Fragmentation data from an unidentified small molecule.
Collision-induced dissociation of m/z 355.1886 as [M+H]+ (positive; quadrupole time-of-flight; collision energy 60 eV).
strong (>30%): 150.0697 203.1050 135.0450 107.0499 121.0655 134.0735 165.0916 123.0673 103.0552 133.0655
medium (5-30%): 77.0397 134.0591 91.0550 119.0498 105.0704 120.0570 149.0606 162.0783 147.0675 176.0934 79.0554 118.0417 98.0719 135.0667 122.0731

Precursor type [M+H]+; M(neutral) = 355.1886 - 1.0073 = 354.1813 Da.
Formula: C18H22N6O2, +2.5 ppm, RDBE 11 (one of 50 candidates at 10 ppm).
Formulas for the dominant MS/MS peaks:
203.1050 C9H11N6+, loss of C9H12O2
165.0916 C10H13O2+, loss of C8H10N6
150.0697 C9H10O2+, loss of C9H13N6
135.0450 C8H7O2+, loss of C10H16N6
133.0655 C9H9O+, loss of C9H14N6O
121.0655 C8H9O+, loss of C10H14N6O; methoxybenzyl
107.0499 C7H7O+, loss of C11H16N6O; hydroxybenzyl
103.0552 C8H7+, loss of C10H16N6O2
77.0397 C6H5+, loss of C12H18N6O2; phenyl
Candidate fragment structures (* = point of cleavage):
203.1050 *CNc1cc(-n2nc(C)cc2N)ncn1
165.0916 *CCc1ccc(OC)c(OC)c1
150.0697 *Cc1ccc(OC)c(OC)c1
135.0450 *c1ccc(OC)c(OC)c1
The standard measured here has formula C18H22N6O2 and structure COc1ccc(CCNc2cc(-n3nc(C)cc3N)ncn2)cc1OC.
